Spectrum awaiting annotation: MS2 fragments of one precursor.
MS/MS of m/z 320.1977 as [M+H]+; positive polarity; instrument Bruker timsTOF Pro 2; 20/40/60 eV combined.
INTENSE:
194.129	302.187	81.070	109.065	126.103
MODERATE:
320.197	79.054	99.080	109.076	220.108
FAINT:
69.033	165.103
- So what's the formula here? C17H25N3O3
- Any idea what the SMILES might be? O=C(N1CCCC(c2noc(C3CC3)n2)C1)C1(O)CCCCC1
